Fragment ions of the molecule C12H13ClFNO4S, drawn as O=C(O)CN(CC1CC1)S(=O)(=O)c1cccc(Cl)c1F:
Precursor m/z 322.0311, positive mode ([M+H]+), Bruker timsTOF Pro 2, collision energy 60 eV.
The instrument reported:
peak_mz,intensity
128.991,100
108.984,26
156.997,25
93.014,8
74.015,7
114.054,5
CCS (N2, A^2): 165.0
